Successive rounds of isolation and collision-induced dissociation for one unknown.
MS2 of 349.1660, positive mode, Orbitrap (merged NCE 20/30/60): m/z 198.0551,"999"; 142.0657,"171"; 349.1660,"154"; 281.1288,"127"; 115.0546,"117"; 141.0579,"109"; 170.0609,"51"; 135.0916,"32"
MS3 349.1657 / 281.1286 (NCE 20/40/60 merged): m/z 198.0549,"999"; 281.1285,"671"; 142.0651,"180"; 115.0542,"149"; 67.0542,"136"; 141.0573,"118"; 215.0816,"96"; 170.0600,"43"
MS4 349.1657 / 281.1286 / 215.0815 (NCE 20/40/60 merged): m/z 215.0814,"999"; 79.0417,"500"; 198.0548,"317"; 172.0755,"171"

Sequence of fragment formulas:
C20H21N4O2+, minus C3H4N2 gives C17H17N2O2+, minus C5H6 gives C12H11N2O2+
1. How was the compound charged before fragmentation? [M+H]+
2. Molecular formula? C20H20N4O2
3. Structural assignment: c1(Oc2ccc(C(=O)NC3CC(Cn4cccn4)C3)cc2)cccnc1
